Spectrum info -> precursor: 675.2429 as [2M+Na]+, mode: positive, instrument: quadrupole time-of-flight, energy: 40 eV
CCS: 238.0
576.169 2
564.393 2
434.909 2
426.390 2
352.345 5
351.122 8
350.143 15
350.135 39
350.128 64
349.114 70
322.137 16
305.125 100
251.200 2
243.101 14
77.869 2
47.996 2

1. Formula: C18H18N2O4
2. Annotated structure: COc1ccc2c(c1)N(C(=O)c1ccnc(C(=O)O)c1)CCCC2
